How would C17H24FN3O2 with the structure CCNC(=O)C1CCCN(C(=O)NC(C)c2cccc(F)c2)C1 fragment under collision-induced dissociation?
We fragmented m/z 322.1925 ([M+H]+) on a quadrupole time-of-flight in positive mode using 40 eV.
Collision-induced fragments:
- >30%: 84.082; 112.077; 123.061; 183.114
- 5-30%: 103.055; 128.108; 139.124; 155.119; 157.134
- <5%: 110.061
